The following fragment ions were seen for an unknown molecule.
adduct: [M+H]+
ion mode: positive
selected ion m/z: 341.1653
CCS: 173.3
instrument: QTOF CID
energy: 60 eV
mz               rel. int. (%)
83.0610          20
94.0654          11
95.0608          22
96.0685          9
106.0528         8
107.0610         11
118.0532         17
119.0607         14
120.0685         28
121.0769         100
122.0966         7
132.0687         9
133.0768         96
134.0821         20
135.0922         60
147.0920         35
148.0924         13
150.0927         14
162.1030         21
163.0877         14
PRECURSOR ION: C15H25N4O3S+
FORMULA: C15H24N4O3S
SMILES: CCS(=O)(=O)NCC1CCC(=O)N(C2CC2)C1c1nccn1C
